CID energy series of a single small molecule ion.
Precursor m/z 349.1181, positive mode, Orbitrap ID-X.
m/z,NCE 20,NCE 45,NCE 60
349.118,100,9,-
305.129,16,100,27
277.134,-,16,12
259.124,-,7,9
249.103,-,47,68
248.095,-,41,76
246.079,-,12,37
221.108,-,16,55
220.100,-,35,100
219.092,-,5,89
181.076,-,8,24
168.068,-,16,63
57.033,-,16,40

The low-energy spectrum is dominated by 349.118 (C20H17N2O4+), the high-energy spectrum by 220.100 (C15H12N2+).
Question: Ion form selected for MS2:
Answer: [M+H]+
Question: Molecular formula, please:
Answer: C20H16N2O4
Question: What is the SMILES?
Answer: CCC1(O)C(=O)OCc2c1cc1n(c2=O)Cc2cc3ccccc3nc2-1
Question: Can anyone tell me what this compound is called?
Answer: camptothecin
Question: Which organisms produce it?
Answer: Camptotheca acuminata, Nothapodytes nimmoniana and others
